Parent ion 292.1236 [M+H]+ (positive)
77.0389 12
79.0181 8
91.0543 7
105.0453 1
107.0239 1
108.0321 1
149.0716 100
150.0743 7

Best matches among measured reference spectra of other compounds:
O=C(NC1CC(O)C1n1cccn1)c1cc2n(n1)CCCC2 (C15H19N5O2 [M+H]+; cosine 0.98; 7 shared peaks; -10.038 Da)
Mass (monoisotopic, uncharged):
291.1154
Top-ranked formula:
C13H17N5OS
Major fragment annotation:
149.0716 C8H9N2O+
What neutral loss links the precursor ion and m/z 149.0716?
C5H9N3S
Which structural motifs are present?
amide; pyrazole
SMILES:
CC(C)c1nnc(NC(=O)c2cc3n(n2)CCCC3)s1
Proper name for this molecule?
N-[5-(propan-2-yl)-1,3,4-thiadiazol-2-yl]-4H,5H,6H,7H-pyrazolo[1,5-a]pyridine-2-carboxamide
Instrument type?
Bruker timsTOF Pro 2
Collision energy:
60 eV
Collision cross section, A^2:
170.0
